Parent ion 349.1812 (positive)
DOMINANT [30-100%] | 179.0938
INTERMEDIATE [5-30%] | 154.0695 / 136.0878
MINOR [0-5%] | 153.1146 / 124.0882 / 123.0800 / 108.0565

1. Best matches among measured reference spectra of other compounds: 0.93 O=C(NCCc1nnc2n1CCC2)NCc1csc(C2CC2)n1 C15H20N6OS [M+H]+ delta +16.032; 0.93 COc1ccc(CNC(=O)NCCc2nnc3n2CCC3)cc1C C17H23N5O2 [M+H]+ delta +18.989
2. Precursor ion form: [M+H]+
3. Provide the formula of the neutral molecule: C16H24N6OS
4. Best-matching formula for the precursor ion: C16H25N6OS+
5. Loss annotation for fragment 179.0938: C8H14N2S
6. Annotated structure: C(C)(C)(C)c1nc(CNC(=O)NCCc2nnc3n2CCC3)cs1
7. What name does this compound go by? 3-[(2-tert-butyl-1,3-thiazol-4-yl)methyl]-1-(2-{5H,6H,7H-pyrrolo[2,1-c][1,2,4]triazol-3-yl}ethyl)urea
8. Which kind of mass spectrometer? Bruker timsTOF Pro 2
9. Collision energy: 40 eV
10. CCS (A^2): 186.6
